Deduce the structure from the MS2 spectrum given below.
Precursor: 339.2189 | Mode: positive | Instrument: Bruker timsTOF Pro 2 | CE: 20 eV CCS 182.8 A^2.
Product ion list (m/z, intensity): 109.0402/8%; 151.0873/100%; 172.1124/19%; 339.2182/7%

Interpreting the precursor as [M+H]+ gives M = 339.2189 - 1.0073, i.e. 338.2116 Da.
Taking C20H26N4O from the 24 candidates at 10 ppm (+2.8 ppm error, RDBE 10).
Working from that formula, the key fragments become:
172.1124 C12H14N+, loss of C8H13N3O
151.0873 C8H11N2O+, loss of C12H16N2
109.0402 C5H5N2O+, loss of C15H22N2
Explained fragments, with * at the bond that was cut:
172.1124 *CCc1cn(C)c2c(C)cccc12
151.0873 *C(=O)c1cnn(C(C)C)c1C
109.0402 *C(=O)c1cnn(*)c1C
Identified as N-[2-(1,7-dimethyl-1H-indol-3-yl)ethyl]-5-methyl-1-(propan-2-yl)-1H-pyrazole-4-carboxamide (C20H26N4O); SMILES: Cc1cccc2c(CCNC(=O)c3cnn(C(C)C)c3C)cn(C)c12
